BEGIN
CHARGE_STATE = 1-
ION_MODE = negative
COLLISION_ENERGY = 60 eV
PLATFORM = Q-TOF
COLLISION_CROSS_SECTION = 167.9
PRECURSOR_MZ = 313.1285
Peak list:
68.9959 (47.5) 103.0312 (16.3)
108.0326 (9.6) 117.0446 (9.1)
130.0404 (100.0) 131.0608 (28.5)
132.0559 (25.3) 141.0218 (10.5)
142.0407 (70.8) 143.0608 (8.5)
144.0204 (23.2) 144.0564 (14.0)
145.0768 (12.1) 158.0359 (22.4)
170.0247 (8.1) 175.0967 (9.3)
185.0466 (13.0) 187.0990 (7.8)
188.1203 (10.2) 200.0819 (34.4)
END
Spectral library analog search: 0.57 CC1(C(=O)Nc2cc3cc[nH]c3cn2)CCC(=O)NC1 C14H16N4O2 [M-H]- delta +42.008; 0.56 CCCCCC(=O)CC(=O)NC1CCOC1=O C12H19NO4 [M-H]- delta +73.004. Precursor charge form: [M-H]-. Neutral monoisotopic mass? 314.1354. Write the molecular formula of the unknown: C14H17F3N4O. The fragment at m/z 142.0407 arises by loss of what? C6H12F3NO. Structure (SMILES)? CCc1nnc(N2CCC(O)(C(F)(F)F)C2)c(C#N)c1CC.
